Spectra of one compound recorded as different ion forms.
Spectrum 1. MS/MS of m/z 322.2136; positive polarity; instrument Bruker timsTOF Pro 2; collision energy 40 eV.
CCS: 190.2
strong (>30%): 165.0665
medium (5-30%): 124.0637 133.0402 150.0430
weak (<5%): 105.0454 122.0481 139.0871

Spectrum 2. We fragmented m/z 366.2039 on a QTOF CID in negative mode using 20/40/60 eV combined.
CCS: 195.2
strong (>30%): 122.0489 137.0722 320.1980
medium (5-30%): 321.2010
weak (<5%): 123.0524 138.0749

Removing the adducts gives 321.2063 from 322.2136 as [M+H]+, 321.2057 from 366.2039 as [M+HCOO]-.
Composition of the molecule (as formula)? C17H27N3O3
Which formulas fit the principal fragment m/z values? from the [M+H]+ precursor, 165.0665 C8H9N2O2+; 150.0430 C7H6N2O2+; 139.0871 C7H11N2O+; 133.0402 C7H5N2O+; 124.0637 C6H8N2O+
What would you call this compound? 3-(6-methoxy-2-methylpyridin-3-yl)-1-[2-(2-methylpropyl)oxan-4-yl]urea
Proposed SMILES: COc1ccc(NC(=O)NC2CCOC(CC(C)C)C2)c(C)n1
